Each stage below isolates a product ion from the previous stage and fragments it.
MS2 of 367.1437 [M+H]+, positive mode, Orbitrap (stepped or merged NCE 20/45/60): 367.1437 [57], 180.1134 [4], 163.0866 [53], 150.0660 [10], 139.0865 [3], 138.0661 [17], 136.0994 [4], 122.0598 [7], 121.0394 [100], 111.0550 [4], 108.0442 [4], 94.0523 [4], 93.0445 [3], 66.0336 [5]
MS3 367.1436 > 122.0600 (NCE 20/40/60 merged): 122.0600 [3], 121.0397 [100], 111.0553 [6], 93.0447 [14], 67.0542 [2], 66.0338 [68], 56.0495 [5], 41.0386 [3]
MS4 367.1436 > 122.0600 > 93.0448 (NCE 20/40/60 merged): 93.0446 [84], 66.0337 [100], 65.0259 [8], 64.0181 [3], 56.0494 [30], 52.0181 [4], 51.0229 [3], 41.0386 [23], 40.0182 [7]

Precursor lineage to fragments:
C16H23N4O4S+ -(C9H15N3O3S)-> C7H8NO+
Which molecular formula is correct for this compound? C16H22N4O4S. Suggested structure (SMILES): CC(C)Nc1ccc(C(=O)N2CC3(C2)C(C(N)=O)CCS3(=O)=O)cn1.
